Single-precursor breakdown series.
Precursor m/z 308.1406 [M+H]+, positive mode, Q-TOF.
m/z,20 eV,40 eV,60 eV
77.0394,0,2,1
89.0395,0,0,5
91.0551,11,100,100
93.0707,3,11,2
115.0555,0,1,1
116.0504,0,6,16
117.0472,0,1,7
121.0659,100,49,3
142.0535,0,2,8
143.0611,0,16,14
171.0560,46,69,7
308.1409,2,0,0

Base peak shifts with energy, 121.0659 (C8H9O+) first, then 91.0551 (C7H7+) at the top of the ramp.
Formula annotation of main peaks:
171.0560 C10H7N2O+; 143.0611 C9H7N2+; 121.0659 C8H9O+; 116.0504 C8H6N+; 93.0707 C7H9+; 91.0551 C7H7+
Composition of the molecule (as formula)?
C18H17N3O2
Output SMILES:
COc1ccccc1CNC(=O)c1ccc(-n2cccn2)cc1
